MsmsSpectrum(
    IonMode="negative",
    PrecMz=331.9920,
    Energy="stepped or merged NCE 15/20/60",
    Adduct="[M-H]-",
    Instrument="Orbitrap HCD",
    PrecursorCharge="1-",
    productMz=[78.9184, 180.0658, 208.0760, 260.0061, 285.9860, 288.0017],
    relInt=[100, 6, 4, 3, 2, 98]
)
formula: C15H12BrNO3
precursor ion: C15H11BrNO3-
diagnostic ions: 78.9184 = bromide
smiles: Nc1c(CC(=O)O)cccc1C(=O)c1ccc(Br)cc1
name: Bromfenac
